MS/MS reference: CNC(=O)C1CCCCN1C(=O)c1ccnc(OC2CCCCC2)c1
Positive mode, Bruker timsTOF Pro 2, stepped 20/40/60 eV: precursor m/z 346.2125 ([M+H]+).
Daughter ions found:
abundant, > 30 % at m/z 122.024 [C6H4NO2+] / 205.098 [C11H13N2O2+] / 233.093 [C12H13N2O3+].
less abundant, 5–30 % at m/z 94.030 [C5H4NO+].
low abundance, ≤ 5 % at m/z 264.135 [C13H18N3O3+] / 346.213 [C19H28N3O3+].
